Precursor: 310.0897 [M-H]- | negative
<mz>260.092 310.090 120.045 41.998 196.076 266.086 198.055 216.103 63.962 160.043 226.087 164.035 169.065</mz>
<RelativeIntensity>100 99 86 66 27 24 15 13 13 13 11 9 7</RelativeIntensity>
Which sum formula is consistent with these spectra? C15H15F2NO4. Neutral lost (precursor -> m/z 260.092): CF2. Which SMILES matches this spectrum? C(=O)(NCC12OCCCC1C2(F)F)c1cccc(C(=O)O)c1. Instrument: Orbitrap ID-X. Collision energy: NCE 20/30/60 merged.
